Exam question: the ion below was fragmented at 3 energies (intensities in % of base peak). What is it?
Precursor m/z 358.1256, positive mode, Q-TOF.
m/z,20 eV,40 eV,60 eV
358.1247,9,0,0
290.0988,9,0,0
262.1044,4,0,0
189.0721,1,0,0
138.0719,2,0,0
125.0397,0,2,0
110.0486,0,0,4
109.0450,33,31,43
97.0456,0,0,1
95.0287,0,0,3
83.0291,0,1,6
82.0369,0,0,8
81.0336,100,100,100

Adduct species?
[M+H]+
Which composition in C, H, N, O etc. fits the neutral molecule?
C20H17F2NO3
2D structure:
O=C(COc1ccc(F)cc1)N(Cc1ccc(F)cc1)Cc1ccco1
